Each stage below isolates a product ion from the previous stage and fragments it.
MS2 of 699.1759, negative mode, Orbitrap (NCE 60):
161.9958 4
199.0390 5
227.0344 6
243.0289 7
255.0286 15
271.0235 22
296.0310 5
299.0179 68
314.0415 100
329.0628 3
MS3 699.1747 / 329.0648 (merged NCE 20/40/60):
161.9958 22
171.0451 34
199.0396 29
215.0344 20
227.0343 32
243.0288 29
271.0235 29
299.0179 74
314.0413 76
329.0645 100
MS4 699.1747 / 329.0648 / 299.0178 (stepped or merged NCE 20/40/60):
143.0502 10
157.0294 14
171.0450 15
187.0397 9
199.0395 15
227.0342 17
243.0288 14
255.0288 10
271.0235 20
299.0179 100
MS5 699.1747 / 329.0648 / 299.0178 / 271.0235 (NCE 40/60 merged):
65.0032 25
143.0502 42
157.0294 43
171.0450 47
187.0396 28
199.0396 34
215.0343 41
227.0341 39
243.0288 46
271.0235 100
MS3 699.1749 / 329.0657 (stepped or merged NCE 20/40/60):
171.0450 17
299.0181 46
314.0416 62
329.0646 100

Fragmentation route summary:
C30H35O19-, minus C13H22O12 gives C17H13O7-, minus C2H6 gives C15H7O7-, minus CO gives C14H7O6-
1. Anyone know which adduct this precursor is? [M+HCOO]-
2. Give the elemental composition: C29H34O17
3. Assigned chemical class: Phenylpropanoids and polyketides > Isoflavonoids > Isoflavonoid O-glycosides
4. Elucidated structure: COc1cc2occ(-c3ccc(OC4OC(COC5OC(CO)C(O)C(O)C5O)C(O)C(O)C4O)c(O)c3)c(=O)c2c(OC)c1O
